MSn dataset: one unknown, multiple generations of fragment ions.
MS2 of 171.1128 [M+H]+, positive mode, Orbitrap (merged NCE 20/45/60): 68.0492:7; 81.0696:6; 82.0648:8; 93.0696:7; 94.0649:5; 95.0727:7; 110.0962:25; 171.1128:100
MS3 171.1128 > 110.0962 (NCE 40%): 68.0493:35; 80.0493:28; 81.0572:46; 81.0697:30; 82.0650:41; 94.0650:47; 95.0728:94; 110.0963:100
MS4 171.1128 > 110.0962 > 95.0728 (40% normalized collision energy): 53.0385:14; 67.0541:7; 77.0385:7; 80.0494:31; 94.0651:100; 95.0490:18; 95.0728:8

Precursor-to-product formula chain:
C8H15N2O2+ -(CH3NO2)-> C7H12N+ -(CH3)-> C6H9N+
What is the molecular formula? C8H14N2O2
Deduced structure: NC1(C(=O)O)CN2CCC1CC2
